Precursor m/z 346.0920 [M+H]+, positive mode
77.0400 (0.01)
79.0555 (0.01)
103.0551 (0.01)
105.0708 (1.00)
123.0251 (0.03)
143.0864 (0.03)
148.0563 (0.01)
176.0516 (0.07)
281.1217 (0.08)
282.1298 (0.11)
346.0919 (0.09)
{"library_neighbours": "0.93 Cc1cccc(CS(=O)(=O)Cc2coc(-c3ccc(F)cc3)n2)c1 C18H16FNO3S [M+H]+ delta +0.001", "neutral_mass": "345.0835", "candidate_formulas": "C18H16FNO3S (+3.6 ppm), C10H17F6NO3S (+4.0 ppm), C13H14F3N5OS (-6.9 ppm), C13H20ClF3NO2P (-7.3 ppm); 84 CHNOPSFCl formulas within 10 ppm", "formula": "C18H16FNO3S", "fragments": "176.0516 C10H7FNO+", "rdbe": "11", "smiles": "Cc1ccc(CS(=O)(=O)Cc2coc(-c3ccc(F)cc3)n2)cc1", "name": "2-(4-fluorophenyl)-4-{[(4-methylphenyl)methanesulfonyl]methyl}-1,3-oxazole", "instrument": "Bruker timsTOF Pro 2", "collision_energy": "20 eV", "ccs": "174.6"}
